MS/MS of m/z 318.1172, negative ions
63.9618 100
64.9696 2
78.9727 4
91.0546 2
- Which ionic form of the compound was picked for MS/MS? [M-H]-
- Formula: C17H21NO3S
- Assign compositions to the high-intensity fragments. 78.9727 HNO2S-, 63.9618 O2S-
- Elucidated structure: Cc1cccc(CS(=O)(=O)NCC(O)Cc2ccccc2)c1
- Instrument: Orbitrap ID-X
- Which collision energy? NCE 60
